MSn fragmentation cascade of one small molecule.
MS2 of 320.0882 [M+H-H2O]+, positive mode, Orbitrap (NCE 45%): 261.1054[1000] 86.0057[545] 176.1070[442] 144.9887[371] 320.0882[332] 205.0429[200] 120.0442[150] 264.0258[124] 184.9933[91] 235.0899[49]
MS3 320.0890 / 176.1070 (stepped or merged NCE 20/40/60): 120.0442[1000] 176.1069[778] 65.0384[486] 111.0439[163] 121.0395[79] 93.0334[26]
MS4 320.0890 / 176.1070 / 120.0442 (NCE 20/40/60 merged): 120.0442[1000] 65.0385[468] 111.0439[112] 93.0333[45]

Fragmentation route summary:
C15H18N3OS2+, minus C4H4N2S2 gives C11H14NO+, minus C4H8 gives C7H6NO+
formula: C15H19N3O2S2
smiles: c1c(OCCCC)cccc1C(=O)NC(=S)NC1=NCCS1
name: N-(3-butoxybenzoyl)-N'-(4,5-dihydro-1,3-thiazol-2-yl)thiourea
